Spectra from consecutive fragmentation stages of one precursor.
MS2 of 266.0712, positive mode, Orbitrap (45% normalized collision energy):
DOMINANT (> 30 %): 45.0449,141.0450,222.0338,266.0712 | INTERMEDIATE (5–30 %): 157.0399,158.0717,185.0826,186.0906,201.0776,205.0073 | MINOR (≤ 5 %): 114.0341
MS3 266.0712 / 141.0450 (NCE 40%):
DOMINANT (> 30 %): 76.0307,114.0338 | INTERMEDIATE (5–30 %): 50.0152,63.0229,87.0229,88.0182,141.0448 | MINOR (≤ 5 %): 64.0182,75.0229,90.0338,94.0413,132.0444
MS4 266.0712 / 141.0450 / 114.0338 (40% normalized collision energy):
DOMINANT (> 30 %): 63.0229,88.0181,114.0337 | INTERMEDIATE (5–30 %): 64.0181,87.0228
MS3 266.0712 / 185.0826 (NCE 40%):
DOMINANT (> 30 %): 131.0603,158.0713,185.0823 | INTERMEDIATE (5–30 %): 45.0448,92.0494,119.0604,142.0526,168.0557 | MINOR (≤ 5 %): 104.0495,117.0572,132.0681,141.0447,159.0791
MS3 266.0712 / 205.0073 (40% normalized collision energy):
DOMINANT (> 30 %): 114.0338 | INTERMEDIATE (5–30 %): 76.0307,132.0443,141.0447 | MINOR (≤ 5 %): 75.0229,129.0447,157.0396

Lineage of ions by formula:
C10H12N5O2S+, minus H3NO2S gives C10H9N4+
C10H12N5O2S+, minus CH7N3 gives C9H5N2O2S+
adduct: [M+H]+
formula: C10H11N5O2S
class: Benzene and substituted derivatives / Benzenesulfonamides
smiles: Nc1cc(Nc2ccc(S(N)(=O)=O)cc2)ncn1
name: 4-[(6-AMINO-4-PYRIMIDINYL)AMINO]BENZENESULFONAMIDE
